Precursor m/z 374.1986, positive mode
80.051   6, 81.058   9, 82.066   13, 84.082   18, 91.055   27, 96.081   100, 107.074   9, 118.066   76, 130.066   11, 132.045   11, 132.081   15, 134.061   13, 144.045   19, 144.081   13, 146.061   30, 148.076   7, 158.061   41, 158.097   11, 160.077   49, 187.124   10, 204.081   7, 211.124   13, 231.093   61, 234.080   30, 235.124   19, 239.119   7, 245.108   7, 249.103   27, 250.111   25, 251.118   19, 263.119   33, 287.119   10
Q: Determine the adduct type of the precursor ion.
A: [M+H]+
Q: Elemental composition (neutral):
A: C22H23N5O
Q: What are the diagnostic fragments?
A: 91.055 = benzyl/tropylium
Q: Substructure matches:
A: amide, tertiary amine, benzene ring, pyrrolidine
Q: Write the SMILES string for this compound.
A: Cc1ccc(-n2cc(C(=O)N3CC4CCCN4Cc4ccccc43)nn2)cc1
Q: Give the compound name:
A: 9-[1-(4-methylphenyl)-1H-1,2,3-triazole-4-carbonyl]-3,9-diazatricyclo[8.4.0.0,3,7]tetradeca-1(14),10,12-triene
Q: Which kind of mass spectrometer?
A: Bruker timsTOF Pro 2
Q: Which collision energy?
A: 40 eV
Q: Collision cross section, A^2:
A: 195.4
